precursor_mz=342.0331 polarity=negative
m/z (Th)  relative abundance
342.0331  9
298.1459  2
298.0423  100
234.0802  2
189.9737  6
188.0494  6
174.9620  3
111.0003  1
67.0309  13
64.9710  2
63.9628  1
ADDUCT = [M-H]-
FORMULA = C13H14ClN3O4S
PRECURSOR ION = C13H13ClN3O4S-
FRAGMENTS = 298.0423 C12H13ClN3O2S-, 189.9737 C6H5ClNO2S-, 188.0494 C6H10N3O2S-, 67.0309 C3H3N2-
SMILES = O=C(O)c1cc(Cl)cc(S(=O)(=O)NCCCn2cccn2)c1
INSTRUMENT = Bruker timsTOF Pro 2
COLLISION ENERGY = stepped 20/40/60 eV
CCS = 171.3
